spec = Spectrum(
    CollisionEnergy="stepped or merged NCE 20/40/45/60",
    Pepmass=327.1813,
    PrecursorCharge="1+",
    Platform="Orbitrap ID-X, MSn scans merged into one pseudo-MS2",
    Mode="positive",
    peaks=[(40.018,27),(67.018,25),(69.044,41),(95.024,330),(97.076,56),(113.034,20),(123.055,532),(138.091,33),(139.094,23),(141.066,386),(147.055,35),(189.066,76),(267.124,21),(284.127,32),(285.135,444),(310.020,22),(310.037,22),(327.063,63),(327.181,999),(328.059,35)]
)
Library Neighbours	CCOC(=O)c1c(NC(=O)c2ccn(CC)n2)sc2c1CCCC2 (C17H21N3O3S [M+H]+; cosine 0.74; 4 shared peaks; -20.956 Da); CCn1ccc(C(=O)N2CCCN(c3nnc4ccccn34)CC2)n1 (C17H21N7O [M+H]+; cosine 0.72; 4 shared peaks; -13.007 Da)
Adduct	[M+H]+
Formula	C18H22N4O2
Fragments	285.135 C15H17N4O2+; 189.066 C10H9N2O2+; 123.055 C6H7N2O+; 97.076 C5H9N2+; 95.024 C4H3N2O+
Neutral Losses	C3H6 (propene) to 285.135
Name	1-ETHYL-N-(2-OXO-1-PROPYL-1,2,3,4-TETRAHYDROQUINOLIN-6-YL)-1H-PYRAZOLE-3-CARBOXAMIDE
Smiles	c1cc2c(cc1NC(=O)c1ccn(CC)n1)CCC(=O)N2CCC
